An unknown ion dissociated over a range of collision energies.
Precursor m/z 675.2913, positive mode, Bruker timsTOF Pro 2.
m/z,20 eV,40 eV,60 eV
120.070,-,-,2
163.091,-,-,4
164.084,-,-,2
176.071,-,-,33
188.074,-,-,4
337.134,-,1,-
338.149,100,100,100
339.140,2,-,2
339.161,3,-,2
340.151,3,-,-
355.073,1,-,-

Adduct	[2M+H]+
Fragments	338.149 C19H20N3O3+, 176.071 C10H10NO2+
Formula	C19H19N3O3
Smiles	CC(NC(=O)C1CC1c1cccnc1)c1ccc2c(c1)NC(=O)CO2
